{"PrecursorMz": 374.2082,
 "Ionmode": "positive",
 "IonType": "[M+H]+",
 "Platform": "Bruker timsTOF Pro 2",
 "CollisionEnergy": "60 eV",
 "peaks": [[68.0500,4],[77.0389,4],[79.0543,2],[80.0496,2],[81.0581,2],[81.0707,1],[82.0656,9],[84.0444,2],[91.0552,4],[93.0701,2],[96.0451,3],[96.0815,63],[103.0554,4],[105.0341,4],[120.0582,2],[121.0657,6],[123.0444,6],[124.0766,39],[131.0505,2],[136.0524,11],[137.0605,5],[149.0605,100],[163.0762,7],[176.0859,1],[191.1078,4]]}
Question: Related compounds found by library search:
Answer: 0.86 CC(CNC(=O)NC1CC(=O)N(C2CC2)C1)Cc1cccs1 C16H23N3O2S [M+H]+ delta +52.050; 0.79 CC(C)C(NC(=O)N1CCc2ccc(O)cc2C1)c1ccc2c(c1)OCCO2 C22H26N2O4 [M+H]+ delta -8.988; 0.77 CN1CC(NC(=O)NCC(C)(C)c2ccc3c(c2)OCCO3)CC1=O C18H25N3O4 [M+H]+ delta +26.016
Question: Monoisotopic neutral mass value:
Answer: 373.2002
Question: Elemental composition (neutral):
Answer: C20H27N3O4
Question: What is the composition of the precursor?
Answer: C20H28N3O4+
Question: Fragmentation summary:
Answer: 163.0762 C10H11O2+, 149.0605 C9H9O2+, 136.0524 C6H6N3O+, 124.0766 C7H10NO+, 123.0444 C7H7O2+, 121.0657 C8H9O+, 96.0815 C6H10N+, 82.0656 C5H8N+
Question: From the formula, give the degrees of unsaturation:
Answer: 9
Question: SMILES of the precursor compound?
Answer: CC(C)(CNC(=O)NC1CC(=O)N(C2CC2)C1)c1ccc2c(c1)OCCO2
